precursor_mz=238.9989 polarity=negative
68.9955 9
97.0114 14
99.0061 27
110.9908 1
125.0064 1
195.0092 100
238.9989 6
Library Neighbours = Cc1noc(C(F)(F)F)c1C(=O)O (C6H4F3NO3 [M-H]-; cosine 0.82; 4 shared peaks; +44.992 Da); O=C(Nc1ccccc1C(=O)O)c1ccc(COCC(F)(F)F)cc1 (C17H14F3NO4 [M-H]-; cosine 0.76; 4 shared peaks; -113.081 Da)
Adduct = [M-H]-
Formula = C8H7F3O3S
Smiles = O=C(O)c1ccc(COCC(F)(F)F)s1
Instrument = Orbitrap ID-X
Collision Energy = 20% (normalized)
